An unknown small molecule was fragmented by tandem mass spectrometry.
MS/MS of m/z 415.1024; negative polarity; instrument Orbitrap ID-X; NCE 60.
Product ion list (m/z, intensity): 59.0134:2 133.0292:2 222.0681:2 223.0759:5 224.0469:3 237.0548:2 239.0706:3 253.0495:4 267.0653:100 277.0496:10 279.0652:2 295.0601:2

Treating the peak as [M-H]- leaves a neutral of 415.1024 + 1.0073 = 416.1097 Da.
119 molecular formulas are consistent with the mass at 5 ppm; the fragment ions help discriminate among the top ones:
C22H21FO5S +0.7 ppm, 100%
C14H17FN6O8 +1.2 ppm, 100%
C21H20O9 -2.5 ppm, 100%
Rather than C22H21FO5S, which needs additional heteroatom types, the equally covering C21H20O9 is selected (-2.5 ppm, RDBE 12).
Fragment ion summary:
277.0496 C17H9O4-, loss of C4H10O5
267.0653 C16H11O4-, loss of C5H8O5
253.0495 C15H9O4-, loss of an anhydrohexose (C6H10O5)
239.0706 C15H11O3-, loss of C6H8O6
224.0469 C14H8O3-, loss of C7H11O6
223.0759 C15H11O2-, loss of C6H8O7
Matched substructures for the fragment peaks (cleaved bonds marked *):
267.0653 *C(*)c1c(O)ccc2c(=O)c(-c3ccc(O)cc3)coc12
253.0495 *c1c(O)ccc2c(=O)c(-c3ccc(O)cc3)coc12
Biosynthetic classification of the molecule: Shikimates and Phenylpropanoids; Isoflavonoids; Isoflavones
Organisms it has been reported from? Pueraria montana, Pueraria tuberosa, Pueraria edulis, Pueraria calycina
Identified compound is Puerarin; C21H20O9; O=c1c(-c2ccc(O)cc2)coc2c(C3OC(CO)C(O)C(O)C3O)c(O)ccc12
